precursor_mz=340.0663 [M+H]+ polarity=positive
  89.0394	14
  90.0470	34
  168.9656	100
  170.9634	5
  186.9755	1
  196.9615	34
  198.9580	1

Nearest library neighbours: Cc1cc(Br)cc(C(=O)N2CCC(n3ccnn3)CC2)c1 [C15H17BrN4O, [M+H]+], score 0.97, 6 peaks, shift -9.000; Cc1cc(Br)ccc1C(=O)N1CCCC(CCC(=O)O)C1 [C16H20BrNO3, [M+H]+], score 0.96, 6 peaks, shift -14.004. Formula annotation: C14H18BrN3O2. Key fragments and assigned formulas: 196.9615 C8H6BrO+; 168.9656 C7H6Br+; 90.0470 C7H6+; 89.0394 C7H5+. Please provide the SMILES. Cc1cc(Br)cc(C(=O)N2CCCN(C(N)=O)CC2)c1. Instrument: Bruker timsTOF Pro 2. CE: 60 eV. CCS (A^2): 170.4.
